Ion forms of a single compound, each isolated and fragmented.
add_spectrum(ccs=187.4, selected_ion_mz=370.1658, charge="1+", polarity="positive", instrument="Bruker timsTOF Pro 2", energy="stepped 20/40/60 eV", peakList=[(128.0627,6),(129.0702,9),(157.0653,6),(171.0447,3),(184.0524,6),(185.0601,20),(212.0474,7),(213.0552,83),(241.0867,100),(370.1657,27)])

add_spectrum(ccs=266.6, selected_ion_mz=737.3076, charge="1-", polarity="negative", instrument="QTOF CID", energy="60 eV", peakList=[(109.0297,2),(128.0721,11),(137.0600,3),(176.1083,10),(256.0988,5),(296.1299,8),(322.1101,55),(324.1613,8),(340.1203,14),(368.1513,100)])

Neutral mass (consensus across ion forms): 369.1585 from 370.1658 as [M+H]+; 369.1574 from 737.3076 as [2M-H]-
Q: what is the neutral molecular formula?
C21H23NO5
Top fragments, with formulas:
from the [M+H]+ precursor, 241.0867 C15H13O3+; 213.0552 C13H9O3+; 185.0601 C12H9O2+; 184.0524 C12H8O2+; 157.0653 C11H9O+
In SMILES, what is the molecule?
CCOc1ccccc1Oc1ccccc1C(=O)N1CCC(C(=O)O)CC1
